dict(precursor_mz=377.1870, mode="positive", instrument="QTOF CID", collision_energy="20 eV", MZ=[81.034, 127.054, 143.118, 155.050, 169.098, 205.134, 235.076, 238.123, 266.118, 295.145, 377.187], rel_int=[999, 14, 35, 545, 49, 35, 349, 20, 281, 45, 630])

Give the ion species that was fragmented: [M+H]+. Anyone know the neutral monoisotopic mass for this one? 376.1787. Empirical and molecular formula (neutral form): C23H24N2O3. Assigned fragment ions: 266.118 C17H16NO2+; 235.076 C16H11O2+; 169.098 C8H13N2O2+; 155.050 C11H7O+; 81.034 C5H5O+. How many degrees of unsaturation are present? 13. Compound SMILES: c1ccc2c(C(=O)N3CCC(C(=O)N(C)Cc4ccco4)CC3)cccc2c1.
